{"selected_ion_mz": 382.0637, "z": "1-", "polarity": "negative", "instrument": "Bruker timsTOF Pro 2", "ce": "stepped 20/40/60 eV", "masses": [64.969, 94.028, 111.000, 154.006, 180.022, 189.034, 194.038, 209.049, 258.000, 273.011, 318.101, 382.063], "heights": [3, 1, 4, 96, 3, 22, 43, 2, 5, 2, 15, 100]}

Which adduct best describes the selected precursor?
[M-H]-
MONOISOTOPIC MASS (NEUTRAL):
383.0707
Precursor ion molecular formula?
C16H17ClN3O4S-
Major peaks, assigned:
258.000 C10H9ClNO3S-, 194.038 C10H9ClNO-, 189.034 C6H9N2O3S-, 180.022 C9H7ClNO-, 154.006 C7H5ClNO-, 111.000 C6H4Cl-
State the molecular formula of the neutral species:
C16H18ClN3O4S
Please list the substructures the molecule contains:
amide, sulfonamide, benzene ring, aryl chloride
Top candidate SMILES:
CCc1cc(CNS(=O)(=O)C2CN(C(=O)c3cccc(Cl)c3)C2)on1
